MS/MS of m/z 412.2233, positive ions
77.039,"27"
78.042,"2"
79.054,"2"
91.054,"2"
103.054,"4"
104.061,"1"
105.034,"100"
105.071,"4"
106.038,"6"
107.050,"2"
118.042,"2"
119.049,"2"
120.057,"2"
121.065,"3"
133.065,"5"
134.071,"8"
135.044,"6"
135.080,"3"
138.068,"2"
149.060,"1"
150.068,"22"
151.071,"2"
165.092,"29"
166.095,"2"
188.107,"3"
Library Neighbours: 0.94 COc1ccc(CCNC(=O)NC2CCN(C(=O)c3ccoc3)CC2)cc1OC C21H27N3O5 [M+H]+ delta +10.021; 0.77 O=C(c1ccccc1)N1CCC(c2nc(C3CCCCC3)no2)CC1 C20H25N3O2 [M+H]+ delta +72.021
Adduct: [M+H]+
Candidate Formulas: C23H29N3O4 (+0.5 ppm), C13H27F2N9O4 (+1.5 ppm), C18H35ClFN3O2S (+9.2 ppm); 75 CHNOPSFCl formulas within 10 ppm
Formula: C23H29N3O4
Groups: amide; methoxy; urea; benzene ring; piperidine
Smiles: COc1ccc(CCNC(=O)NC2CCN(C(=O)c3ccccc3)CC2)cc1OC
Instrument: Bruker timsTOF Pro 2
Collision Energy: 60 eV
Ccs: 189.4
